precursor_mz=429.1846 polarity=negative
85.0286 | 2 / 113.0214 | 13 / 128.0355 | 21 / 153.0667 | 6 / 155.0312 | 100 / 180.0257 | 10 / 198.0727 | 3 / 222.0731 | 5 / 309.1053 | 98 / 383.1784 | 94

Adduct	[M+HCOO]-
Formula	C19H26F2N2O4
Fragments	383.1784 C19H25F2N2O4-; 309.1053 C15H15F2N2O3-; 155.0312 C8H5F2O-
Smiles	CC(C)(C)OC(=O)NC(C)(C)C(=O)N1CCOC(c2ccc(F)c(F)c2)C1
Name	tert-butyl N-{1-[2-(3,4-difluorophenyl)morpholin-4-yl]-2-methyl-1-oxopropan-2-yl}carbamate
Instrument	Bruker timsTOF Pro 2
Collision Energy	20/40/60 eV combined
Ccs	194.6
